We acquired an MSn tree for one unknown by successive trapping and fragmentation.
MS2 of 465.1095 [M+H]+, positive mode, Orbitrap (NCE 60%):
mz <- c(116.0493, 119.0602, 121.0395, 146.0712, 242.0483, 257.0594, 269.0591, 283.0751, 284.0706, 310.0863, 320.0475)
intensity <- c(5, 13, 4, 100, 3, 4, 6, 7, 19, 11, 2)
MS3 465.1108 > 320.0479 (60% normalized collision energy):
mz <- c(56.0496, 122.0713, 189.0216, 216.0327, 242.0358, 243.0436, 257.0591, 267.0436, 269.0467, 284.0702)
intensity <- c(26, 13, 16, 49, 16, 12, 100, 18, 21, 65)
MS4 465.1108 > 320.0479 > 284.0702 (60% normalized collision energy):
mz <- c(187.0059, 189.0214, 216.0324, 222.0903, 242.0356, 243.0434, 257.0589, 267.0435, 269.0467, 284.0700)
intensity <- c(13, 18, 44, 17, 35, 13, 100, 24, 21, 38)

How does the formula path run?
C22H19Cl2N8+ -(C8H7N3)-> C14H12Cl2N5+ -(ClH)-> C14H11ClN5+
Question: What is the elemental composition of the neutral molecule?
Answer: C22H18Cl2N8
Question: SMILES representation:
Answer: Cc1cnc(-c2cnc(NCCNc3ccc(C#N)cn3)nc2-c2ccc(Cl)cc2Cl)[nH]1
